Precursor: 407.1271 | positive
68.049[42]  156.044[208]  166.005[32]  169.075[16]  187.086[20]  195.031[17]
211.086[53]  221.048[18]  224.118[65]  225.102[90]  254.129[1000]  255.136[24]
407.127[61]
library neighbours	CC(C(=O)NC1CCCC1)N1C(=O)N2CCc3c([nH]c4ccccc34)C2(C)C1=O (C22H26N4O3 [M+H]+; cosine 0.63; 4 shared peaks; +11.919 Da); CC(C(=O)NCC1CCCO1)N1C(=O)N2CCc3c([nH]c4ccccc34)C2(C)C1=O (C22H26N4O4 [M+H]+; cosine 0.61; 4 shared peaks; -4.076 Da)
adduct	[M+H]+
neutral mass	406.1197
formula	C22H19ClN4O2
precursor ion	C22H20ClN4O2+
fragments	254.129 C15H16N3O+, 225.102 C14H13N2O+, 224.118 C14H14N3+, 211.086 C13H11N2O+, 156.044 C10H6NO+
smiles	CN(C(=O)c1ccc2ncccc2c1)C1CN(Cc2noc3ccc(Cl)cc23)C1
instrument	Orbitrap ID-X
collision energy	NCE 45
